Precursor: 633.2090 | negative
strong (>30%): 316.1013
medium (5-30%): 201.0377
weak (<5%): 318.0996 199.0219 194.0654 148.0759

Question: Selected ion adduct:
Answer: [2M-H]-
Question: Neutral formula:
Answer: C17H19NO3S
Question: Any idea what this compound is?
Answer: 3-{ethyl[1-(thiophen-3-yl)propan-2-yl]carbamoyl}benzoic acid
Question: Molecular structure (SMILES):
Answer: C(=O)(c1cccc(C(=O)O)c1)N(CC)C(C)Cc1ccsc1
Question: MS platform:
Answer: Bruker timsTOF Pro 2
Question: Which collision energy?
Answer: 40 eV
Question: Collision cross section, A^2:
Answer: 242.1
